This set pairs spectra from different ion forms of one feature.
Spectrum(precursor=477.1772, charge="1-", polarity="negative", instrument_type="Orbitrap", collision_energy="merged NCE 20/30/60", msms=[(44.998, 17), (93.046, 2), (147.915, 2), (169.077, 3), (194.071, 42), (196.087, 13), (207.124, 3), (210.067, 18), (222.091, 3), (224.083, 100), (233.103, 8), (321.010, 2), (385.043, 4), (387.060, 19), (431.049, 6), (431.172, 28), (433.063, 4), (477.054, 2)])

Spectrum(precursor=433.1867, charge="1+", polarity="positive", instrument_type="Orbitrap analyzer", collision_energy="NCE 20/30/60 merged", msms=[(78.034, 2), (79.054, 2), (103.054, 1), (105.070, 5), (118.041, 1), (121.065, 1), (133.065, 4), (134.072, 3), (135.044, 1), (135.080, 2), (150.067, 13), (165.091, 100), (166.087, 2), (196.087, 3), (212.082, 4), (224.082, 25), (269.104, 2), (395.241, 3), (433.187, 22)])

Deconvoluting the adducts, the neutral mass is 432.1790 from 477.1772 as [M+HCOO]-, 432.1794 from 433.1867 as [M+H]+.
1. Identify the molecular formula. C24H24N4O4
2. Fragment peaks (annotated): from the [M+H]+ precursor, 224.082 C13H10N3O+; 165.091 C10H13O2+; 150.067 C9H10O2+; 133.065 C9H9O+; 105.070 C8H9+
3. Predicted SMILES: COc1ccc(C(C)NC(=O)Cn2c(=O)n(-c3ccccc3)c3ncccc32)cc1OC
4. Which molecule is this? N-[1-(3,4-DIMETHOXYPHENYL)ETHYL]-2-{2-OXO-3-PHENYL-1H,2H,3H-IMIDAZO[4,5-B]PYRIDIN-1-YL}ACETAMIDE
